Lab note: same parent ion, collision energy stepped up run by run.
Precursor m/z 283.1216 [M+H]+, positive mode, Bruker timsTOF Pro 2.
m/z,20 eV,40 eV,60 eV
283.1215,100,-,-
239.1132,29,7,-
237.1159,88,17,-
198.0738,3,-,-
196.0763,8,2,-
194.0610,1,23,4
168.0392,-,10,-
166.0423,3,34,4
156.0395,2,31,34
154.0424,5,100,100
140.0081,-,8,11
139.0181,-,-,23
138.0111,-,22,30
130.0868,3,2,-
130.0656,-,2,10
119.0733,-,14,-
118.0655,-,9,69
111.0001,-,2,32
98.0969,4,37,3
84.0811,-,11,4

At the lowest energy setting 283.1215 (C14H20ClN2O2+) is the base peak; at the highest, 154.0424 (C8H9ClN+) is.
Assign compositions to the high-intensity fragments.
237.1159 C13H18ClN2+, 166.0423 C9H9ClN+, 154.0424 C8H9ClN+, 138.0111 C7H5ClN+, 119.0733 C8H9N+, 118.0655 C8H8N+, 111.0001 C6H4Cl+, 98.0969 C6H12N+
Which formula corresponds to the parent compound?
C14H19ClN2O2
Structure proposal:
CCC(C(=O)O)N1CCN(c2ccc(Cl)cc2)CC1
